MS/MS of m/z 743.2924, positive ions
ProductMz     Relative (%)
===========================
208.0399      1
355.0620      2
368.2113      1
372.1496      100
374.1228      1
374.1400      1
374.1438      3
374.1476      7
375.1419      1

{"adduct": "[2M+H]+", "formula": "C18H21N5O2S", "precursor_ion": "C36H43N10O4S2+", "instrument": "Bruker timsTOF Pro 2", "collision_energy": "20 eV"}
